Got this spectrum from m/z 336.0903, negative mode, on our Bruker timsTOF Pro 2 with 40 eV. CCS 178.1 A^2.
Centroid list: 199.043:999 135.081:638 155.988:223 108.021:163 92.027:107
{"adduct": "[M-H]-", "fragments": "199.043 C9H11O3S-; 155.988 C6H4O3S-; 135.081 C9H11O-; 92.027 C6H4O-", "formula": "C16H19NO5S", "groups": "phenol; alcohol; aniline nitrogen; sulfonamide; benzene ring", "smiles": "CCCOc1ccc(S(=O)(=O)Nc2c(O)cccc2CO)cc1", "name": "N-[2-hydroxy-6-(hydroxymethyl)phenyl]-4-propoxybenzene-1-sulfonamide"}
